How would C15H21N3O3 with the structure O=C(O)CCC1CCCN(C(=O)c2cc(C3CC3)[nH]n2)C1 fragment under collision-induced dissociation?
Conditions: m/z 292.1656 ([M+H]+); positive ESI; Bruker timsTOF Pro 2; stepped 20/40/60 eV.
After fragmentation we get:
77.040 | 0.14
96.082 | 0.04
135.056 | 1.00
140.108 | 0.05
158.118 | 0.05
274.156 | 0.11
292.166 | 0.42
CCS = 168.2
